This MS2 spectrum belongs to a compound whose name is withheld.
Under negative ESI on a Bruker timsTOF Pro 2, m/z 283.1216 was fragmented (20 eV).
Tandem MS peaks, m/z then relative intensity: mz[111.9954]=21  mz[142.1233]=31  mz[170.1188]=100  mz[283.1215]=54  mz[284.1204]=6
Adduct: [M-H]-
Formula: C14H21ClN2O2
Smiles: c1cncc(Cl)c1C(=O)NCC(CC)(CC)CCO
Name: 3-chloro-N-(2,2-diethyl-4-hydroxybutyl)pyridine-4-carboxamide
